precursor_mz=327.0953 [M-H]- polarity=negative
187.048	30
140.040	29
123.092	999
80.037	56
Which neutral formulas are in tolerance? C10H16ClF3N6O (-0.1 ppm), C13H20N4O2S2 (-0.6 ppm), C23H17Cl (+2.1 ppm), C10H21FN4O3S2 (-4.1 ppm), C15H21ClN2O2S (+4.1 ppm); 72 CHNOPSFCl formulas within 10 ppm. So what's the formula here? C13H20N4O2S2. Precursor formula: C13H19N4O2S2-. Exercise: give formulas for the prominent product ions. 123.092 C7H11N2-, 80.037 C4H4N2-. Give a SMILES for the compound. CCc1nc(NS(=O)(=O)c2cn(CC(C)C)cn2)sc1C. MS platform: Bruker timsTOF Pro 2. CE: 60 eV. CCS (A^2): 255.5.
